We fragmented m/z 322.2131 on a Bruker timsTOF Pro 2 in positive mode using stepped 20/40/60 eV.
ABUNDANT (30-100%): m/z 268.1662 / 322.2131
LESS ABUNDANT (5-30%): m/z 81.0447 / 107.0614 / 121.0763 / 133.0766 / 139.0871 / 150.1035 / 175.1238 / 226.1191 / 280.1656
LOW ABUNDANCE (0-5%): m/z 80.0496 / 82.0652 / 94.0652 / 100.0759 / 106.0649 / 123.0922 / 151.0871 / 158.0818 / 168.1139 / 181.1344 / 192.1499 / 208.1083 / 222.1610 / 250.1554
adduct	[M+H]+
precursor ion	C17H28N3O3+
fragments	268.1662 C13H22N3O3+, 226.1191 C10H16N3O3+, 133.0766 C8H9N2+
formula	C17H27N3O3
rdbe	6
smiles	CC(C)n1cc(C2CN(C(=O)COCC3CC3)CC2CO)cn1
